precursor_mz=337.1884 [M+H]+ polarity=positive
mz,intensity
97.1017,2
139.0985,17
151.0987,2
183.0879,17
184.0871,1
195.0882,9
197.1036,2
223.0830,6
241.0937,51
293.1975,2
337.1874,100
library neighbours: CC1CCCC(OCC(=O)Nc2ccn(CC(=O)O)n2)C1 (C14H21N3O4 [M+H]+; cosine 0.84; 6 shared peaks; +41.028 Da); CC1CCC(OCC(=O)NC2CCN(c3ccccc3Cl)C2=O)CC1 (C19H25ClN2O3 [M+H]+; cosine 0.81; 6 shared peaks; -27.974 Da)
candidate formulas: C13H25FN4O5 (+0.7 ppm), C16H24N4O4 (+4.1 ppm), C18H31Cl2F (+7.3 ppm), C14H24N8S (-9.9 ppm); 30 CHNOPSFCl formulas within 10 ppm
formula: C16H24N4O4
rdbe: 7
smiles: Cc1nnc2n1CC(C(=O)O)N(C(=O)COC1CCCCC1C)C2
name: 3-methyl-7-{2-[(2-methylcyclohexyl)oxy]acetyl}-5H,6H,7H,8H-[1,2,4]triazolo[4,3-a]pyrazine-6-carboxylic acid
instrument: Bruker timsTOF Pro 2
collision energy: 20 eV
ccs: 182.0
